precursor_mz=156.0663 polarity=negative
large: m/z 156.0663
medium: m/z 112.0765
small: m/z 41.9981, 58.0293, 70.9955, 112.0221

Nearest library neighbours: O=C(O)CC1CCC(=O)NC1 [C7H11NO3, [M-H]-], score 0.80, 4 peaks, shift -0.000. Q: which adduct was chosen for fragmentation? [M-H]-. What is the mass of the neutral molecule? 157.0739. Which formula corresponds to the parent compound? C7H11NO3. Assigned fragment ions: 112.0765 C6H10NO-. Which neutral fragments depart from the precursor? CO2 (carbon dioxide) to 112.0765. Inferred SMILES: OC(=O)C1CCCCC(=O)N1. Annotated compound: 7-oxoazepane-2-carboxylic acid. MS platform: Orbitrap ID-X. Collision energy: NCE 30.
